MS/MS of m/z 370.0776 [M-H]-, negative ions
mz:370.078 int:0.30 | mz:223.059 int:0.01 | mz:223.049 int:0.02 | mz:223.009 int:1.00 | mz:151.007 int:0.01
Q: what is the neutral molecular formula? C19H18ClN3OS
Give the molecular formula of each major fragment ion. 223.009 C10H8ClN2S-
Moieties: amide; aniline nitrogen; benzene ring; thiazole; aryl chloride
Best-matching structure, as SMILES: O=C(Cc1csc(Nc2cccc(Cl)c2)n1)NCCc1ccccc1
Which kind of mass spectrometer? Orbitrap ID-X
Collision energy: NCE 20%
